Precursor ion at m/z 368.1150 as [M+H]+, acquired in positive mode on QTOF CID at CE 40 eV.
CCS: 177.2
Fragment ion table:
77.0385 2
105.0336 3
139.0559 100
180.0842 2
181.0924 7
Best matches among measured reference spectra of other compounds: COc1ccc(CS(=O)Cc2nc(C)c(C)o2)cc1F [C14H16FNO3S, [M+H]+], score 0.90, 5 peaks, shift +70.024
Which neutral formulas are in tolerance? C18H22FNO2S2 (+0.3 ppm), C17H22Cl2F3N (-1.1 ppm), C12H25Cl2F2N3OS (+3.8 ppm), C16H14ClN9 (+4.5 ppm), C18H14F5N3 (-8.3 ppm); 107 CHNOPSFCl formulas within 10 ppm
Write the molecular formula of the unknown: C18H22FNO2S2
Main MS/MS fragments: 181.0924 C10H15NS+; 139.0559 C8H8FO+
Are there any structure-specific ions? 77.0385 = phenyl
Functional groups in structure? methoxy; benzene ring; thiazole; aryl fluoride
Structure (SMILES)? c1(F)cc(CS(=O)Cc2csc(C3CCCCC3)n2)ccc1OC
